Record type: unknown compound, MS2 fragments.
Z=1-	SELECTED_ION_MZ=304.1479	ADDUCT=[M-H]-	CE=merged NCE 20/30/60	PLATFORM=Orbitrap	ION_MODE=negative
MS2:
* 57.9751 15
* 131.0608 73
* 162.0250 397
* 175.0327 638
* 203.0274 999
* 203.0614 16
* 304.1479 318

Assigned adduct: [M-H]-. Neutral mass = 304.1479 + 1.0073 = 305.1552 Da.
Within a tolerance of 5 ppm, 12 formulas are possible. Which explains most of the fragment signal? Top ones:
C15H25ClFNO2 -2.0 ppm, 77%
C16H23N3OS -3.3 ppm, 99%
C10H22F3N3O4 -3.5 ppm, 95%
Record: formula C16H23N3OS; mass accuracy -3.3 ppm; RDBE 7; chosen by fragment support.
Assign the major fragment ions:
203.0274 C10H7N2OS-, loss of C6H15N
175.0327 C9H7N2S-, loss of C7H15NO
162.0250 C8H6N2S-, loss of C8H16NO
131.0608 C8H7N2-, loss of C8H15NOS
Portions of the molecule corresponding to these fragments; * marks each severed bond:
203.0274 *C(=O)CSc1nc2ccc(C)cc2[nH]1
175.0327 *CSc1nc2ccc(C)cc2[nH]1
162.0250 *Sc1nc2ccc(C)cc2[nH]1
131.0608 *c1nc2ccc(C)cc2[nH]1
The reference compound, Cc1ccc2nc(SCC(=O)N(C(C)C)C(C)C)[nH]c2c1, has the formula C16H23N3OS.
